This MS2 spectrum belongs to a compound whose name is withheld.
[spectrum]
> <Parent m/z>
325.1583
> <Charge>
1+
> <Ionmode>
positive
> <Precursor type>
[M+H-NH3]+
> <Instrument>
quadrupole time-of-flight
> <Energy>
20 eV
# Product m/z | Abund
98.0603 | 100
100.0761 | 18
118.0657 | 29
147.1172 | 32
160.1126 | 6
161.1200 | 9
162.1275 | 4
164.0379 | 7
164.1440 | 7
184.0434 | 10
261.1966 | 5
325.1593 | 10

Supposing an [M+H-NH3]+ ion, M works out to 325.1583 + 16.0193 = 341.1776 Da.
Elemental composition C16H27N3O3S (+0.8 ppm, RDBE 5), picked from 39 formulas within 10 ppm.
MS2 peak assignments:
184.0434 C8H10NO2S+, loss of C8H15NO
147.1172 C11H15+, loss of C5H10N2O3S
118.0657 C8H8N+, loss of C8H17NO3S
100.0761 C5H10NO+, loss of C11H15NO2S
98.0603 C5H8NO+, loss of C11H17NO2S
Fragment-to-structure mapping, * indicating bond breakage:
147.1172 *CC(*)c1ccc(C(C)C)cc1
118.0657 *CC(N)c1ccc(*)cc1
100.0761 *N1CCOC(C)C1
98.0603 *N1CCOC(C)C1
What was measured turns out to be CC1CN(S(=O)(=O)NCC(N)c2ccc(C(C)C)cc2)CCO1, i.e. C16H27N3O3S.
